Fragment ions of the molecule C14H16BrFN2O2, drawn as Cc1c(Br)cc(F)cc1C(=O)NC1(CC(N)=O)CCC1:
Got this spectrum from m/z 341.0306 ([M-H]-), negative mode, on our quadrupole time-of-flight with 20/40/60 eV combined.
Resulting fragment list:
[78.9190]=27
[153.0670]=4
[229.9622]=39
[269.9941]=21
[281.9939]=15
[298.0249]=5
[312.9990]=3
[341.0310]=100
Collision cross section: 168.0
